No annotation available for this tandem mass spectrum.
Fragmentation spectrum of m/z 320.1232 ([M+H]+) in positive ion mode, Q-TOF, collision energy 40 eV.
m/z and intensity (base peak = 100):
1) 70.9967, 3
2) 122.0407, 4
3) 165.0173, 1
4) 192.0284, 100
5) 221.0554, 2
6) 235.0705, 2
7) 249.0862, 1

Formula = C16H18FN3OS
Groups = lactam; tertiary amine; benzene ring; thiazole; aryl fluoride
Smiles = CC1C(=O)NCCCN1Cc1csc(-c2ccc(F)cc2)n1
Name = 4-{[2-(4-fluorophenyl)-1,3-thiazol-4-yl]methyl}-3-methyl-1,4-diazepan-2-one
